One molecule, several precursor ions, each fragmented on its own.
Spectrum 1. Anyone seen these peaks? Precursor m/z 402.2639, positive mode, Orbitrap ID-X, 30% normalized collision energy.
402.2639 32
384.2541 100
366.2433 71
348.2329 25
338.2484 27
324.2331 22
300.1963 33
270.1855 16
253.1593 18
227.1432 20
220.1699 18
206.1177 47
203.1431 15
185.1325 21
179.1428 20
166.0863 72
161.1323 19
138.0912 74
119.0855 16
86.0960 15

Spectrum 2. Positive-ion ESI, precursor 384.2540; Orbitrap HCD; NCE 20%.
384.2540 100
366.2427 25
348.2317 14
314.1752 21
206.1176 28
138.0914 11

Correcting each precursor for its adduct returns 401.2566 from 402.2639 as [M+H]+, 401.2573 from 384.2540 as [M+H-H2O]+.
- Elemental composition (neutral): C24H35NO4
- Exercise: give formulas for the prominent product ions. from the [M+H]+ precursor, 384.2541 C24H34NO3+, 366.2433 C24H32NO2+, 338.2484 C23H32NO+, 300.1963 C19H26NO2+, 206.1177 C12H16NO2+
- So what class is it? Alkaloids and derivatives > Cytochalasans > Aspochalasins
- Give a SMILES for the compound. CC1=CC2C=C(C)C(C)C3C(CC(C)C)NC(=O)C23C(=O)C=CC(O)C(O)CC1
- What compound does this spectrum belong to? Aspochalasin D
